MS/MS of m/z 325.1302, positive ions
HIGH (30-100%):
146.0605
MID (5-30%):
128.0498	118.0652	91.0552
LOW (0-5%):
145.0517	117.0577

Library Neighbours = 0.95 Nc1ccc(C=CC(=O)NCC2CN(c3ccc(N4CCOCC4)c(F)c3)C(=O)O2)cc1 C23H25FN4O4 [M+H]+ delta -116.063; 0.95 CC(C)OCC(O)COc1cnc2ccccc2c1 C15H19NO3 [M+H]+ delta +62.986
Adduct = [M+H]+
Candidate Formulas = C12H19F3N4OS (-0.8 ppm), C17H16N4O3 (+2.1 ppm), C11H18F2N4O5 (-4.9 ppm), C13H22ClFN2O4 (-7.1 ppm); 49 CHNOPSFCl formulas within 10 ppm
Formula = C17H16N4O3
Fragments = 146.0605 C9H8NO+; 128.0498 C9H6N+; 118.0652 C8H8N+; 91.0552 C7H7+
Diagnostic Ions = 91.0552 = benzyl/tropylium
Smiles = O=C(NCc1ccc2c(c1)CNC2=O)c1cc(=O)[nH]c(C2CC2)n1
Instrument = Bruker timsTOF Pro 2
Collision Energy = 40 eV
Ccs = 190.8
